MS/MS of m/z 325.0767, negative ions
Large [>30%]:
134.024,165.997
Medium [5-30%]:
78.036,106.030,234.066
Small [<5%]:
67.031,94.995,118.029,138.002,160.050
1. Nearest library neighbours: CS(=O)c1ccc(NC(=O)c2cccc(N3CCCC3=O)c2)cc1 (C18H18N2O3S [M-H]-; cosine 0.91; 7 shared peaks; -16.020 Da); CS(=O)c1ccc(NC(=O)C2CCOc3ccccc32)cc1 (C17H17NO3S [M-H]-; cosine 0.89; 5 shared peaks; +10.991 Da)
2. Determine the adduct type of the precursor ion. [M-H]-
3. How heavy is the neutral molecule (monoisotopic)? 326.0837
4. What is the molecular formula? C16H14N4O2S
5. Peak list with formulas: 165.997 C7H4NO2S-, 118.029 C7H4NO-, 106.030 C6H4NO-, 78.036 C5H4N-, 67.031 C3H3N2-
6. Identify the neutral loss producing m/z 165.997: C9H9N3
7. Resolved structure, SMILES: c1cc(S(C)=O)ccc1NC(=O)c1cc(-n2cccn2)ccn1
8. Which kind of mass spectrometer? Bruker timsTOF Pro 2
9. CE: 60 eV
10. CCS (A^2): 183.4
